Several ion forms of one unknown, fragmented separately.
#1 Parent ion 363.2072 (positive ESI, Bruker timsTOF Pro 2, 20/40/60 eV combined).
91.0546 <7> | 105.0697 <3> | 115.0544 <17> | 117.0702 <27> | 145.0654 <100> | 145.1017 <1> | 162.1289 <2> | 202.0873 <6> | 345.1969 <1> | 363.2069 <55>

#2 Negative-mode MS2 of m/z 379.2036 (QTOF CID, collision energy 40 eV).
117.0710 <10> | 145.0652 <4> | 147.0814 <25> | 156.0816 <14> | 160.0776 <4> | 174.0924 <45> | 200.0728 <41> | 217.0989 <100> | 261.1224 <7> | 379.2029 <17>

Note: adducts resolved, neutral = 380.2105 from 363.2072 as [M+H-H2O]+, 380.2109 from 379.2036 as [M-H]-.
Formula	C23H28N2O3
Fragments	from the [M+H-H2O]+ precursor, 202.0873 C12H12NO2+, 145.0654 C10H9O+, 117.0702 C9H9+, 115.0544 C9H7+, 91.0546 C7H7+
Smiles	C(NC(=O)c1ccc2c(c1)CCC2)C(=O)NCC(CO)Cc1ccc(C)cc1
